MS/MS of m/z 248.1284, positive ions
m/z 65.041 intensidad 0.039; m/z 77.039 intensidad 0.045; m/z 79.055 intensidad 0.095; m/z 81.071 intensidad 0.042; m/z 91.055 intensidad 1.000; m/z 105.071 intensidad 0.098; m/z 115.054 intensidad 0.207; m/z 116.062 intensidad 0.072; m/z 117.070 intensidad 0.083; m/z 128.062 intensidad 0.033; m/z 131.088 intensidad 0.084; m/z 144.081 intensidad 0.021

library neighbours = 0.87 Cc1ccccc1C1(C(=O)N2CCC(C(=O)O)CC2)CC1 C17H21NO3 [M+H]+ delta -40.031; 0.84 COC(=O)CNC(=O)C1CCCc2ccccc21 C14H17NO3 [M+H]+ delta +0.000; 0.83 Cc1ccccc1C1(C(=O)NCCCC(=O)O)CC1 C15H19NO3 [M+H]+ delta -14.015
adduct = [M+H]+
neutral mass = 247.1208
candidate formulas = C14H17NO3 (+1.1 ppm), C8H18N5O2P (+5.3 ppm), C12H14FN5 (-8.9 ppm); 9 CHNOPSFCl formulas within 10 ppm
formula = C14H17NO3
fragments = 115.054 C9H7+, 105.071 C8H9+, 91.055 C7H7+
smiles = O=C(O)C(=O)N1CCC(Cc2ccccc2)CC1
name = 2-(4-benzylpiperidin-1-yl)-2-oxoacetic acid
instrument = Bruker timsTOF Pro 2
collision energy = 60 eV
ccs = 160.9
